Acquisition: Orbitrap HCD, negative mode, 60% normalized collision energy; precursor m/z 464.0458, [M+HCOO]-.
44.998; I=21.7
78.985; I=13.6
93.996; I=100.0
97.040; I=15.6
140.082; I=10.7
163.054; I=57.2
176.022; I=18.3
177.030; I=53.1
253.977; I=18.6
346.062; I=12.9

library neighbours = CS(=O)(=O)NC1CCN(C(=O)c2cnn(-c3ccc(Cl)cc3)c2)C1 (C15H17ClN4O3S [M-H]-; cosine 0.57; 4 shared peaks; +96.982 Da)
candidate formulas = C16H19Cl2N3O4S (+0.6 ppm), C10H14ClF3N7O4P (-2.3 ppm), C14H9N7O9 (+3.4 ppm); 126 CHNOPSFCl formulas within 5 ppm
formula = C16H19Cl2N3O4S
fragments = 163.054 C5H11N2O2S-; 97.040 C4H5N2O-; 93.996 CH4NO2S-
smiles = CS(=O)(=O)N1CCN(C(=O)CNC(=O)C=Cc2ccc(Cl)c(Cl)c2)CC1
